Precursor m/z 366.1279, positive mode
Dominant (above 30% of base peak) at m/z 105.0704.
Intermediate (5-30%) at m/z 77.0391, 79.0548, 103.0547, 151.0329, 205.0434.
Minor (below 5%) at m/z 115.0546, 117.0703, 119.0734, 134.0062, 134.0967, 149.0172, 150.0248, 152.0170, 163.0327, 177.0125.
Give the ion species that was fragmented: [M+H]+. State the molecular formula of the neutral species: C20H19N3O2S. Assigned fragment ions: 151.0329 C7H7N2S+; 105.0704 C8H9+; 103.0547 C8H7+; 79.0548 C6H7+; 77.0391 C6H5+. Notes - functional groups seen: amide; lactam; benzene ring; thiazole. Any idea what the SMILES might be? O=C(Nc1ccc2scnc2c1)C1CC(=O)N(CCc2ccccc2)C1. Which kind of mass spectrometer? Bruker timsTOF Pro 2. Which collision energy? 60 eV. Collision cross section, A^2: 188.1.
